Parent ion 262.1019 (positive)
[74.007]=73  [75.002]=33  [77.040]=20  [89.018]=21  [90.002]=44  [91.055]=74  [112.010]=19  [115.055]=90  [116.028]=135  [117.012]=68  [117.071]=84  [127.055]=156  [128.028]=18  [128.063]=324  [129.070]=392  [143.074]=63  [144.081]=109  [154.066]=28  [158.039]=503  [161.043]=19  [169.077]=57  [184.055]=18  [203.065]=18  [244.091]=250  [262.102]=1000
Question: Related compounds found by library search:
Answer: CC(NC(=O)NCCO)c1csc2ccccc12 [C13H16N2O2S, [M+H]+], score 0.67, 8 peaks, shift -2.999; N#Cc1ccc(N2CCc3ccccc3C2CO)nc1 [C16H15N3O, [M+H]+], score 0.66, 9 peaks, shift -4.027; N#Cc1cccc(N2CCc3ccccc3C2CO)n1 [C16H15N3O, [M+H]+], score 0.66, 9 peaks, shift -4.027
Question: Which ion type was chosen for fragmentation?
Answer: [M+H]+
Question: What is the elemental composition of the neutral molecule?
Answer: C13H15N3OS
Question: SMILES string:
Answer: Cc1nsc(N2CC(O)CC2c2ccccc2)n1
Question: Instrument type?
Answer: Bruker timsTOF Pro 2
Question: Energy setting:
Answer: 20/40/60 eV combined
Question: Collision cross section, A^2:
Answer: 154.2
